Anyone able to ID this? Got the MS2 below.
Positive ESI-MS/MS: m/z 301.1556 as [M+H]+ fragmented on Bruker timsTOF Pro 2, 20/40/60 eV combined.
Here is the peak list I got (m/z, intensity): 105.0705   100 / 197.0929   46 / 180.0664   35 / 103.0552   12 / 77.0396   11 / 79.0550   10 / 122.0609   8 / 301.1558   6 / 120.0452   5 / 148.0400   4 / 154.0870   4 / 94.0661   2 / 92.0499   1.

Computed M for [M+H]+: 301.1556 - 1.0073 = 300.1483
Entry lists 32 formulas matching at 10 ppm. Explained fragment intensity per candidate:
C14H21FN2O4 -0.7 ppm, 98%
C17H20N2O3 +3.1 ppm, 100%
C12H21ClN6O +6.0 ppm, 100%
Fragment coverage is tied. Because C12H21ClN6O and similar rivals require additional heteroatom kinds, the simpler C17H20N2O3 is chosen (+3.1 ppm; RDBE 9).
Annotated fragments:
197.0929 C9H13N2O3+, loss of C8H8
180.0664 C9H10NO3+, loss of C8H11N
122.0609 C7H8NO+, loss of C10H13NO2
105.0705 C8H9+, loss of C9H12N2O3
103.0552 C8H7+, loss of C9H14N2O3
79.0550 C6H7+, loss of C11H14N2O3
77.0396 C6H5+, loss of C11H16N2O3; phenyl
Likely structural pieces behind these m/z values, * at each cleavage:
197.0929 *NC(=O)c1[nH]c(C)c(C(=O)OC)c1C
180.0664 *C(=O)c1[nH]c(C)c(C(=O)OC)c1C
105.0705 *C(C)c1ccccc1
103.0552 *C(C)c1ccccc1
Compound: methyl 2,4-dimethyl-5-[(1-phenylethyl)carbamoyl]-1H-pyrrole-3-carboxylate. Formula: C17H20N2O3. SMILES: COC(=O)c1c(C)[nH]c(C(=O)NC(C)c2ccccc2)c1C.
